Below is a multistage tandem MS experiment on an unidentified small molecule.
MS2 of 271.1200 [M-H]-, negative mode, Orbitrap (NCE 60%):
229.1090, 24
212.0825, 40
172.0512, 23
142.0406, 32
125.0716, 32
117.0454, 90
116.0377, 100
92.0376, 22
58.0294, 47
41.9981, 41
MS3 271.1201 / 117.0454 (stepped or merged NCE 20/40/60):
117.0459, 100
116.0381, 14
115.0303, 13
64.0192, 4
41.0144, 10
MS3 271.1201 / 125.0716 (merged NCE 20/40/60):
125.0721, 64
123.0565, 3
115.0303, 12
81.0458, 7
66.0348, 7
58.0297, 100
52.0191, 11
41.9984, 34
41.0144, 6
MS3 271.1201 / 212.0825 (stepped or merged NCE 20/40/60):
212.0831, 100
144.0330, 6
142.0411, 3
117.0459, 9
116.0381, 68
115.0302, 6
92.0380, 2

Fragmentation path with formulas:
C14H15N4O2-, minus C7H10N2O2 gives C7H5N2-
C14H15N4O2-, minus C8H6N2O gives C6H9N2O-
C14H15N4O2-, minus C2H5NO gives C12H10N3O-
{"formula": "C14H16N4O2", "smiles": "O=C(C)NC1CCN(C(=O)c2ccc3nc[nH]c3c2)C1", "name": "N-[1-(1H-1,3-benzodiazole-5-carbonyl)pyrrolidin-3-yl]acetamide"}
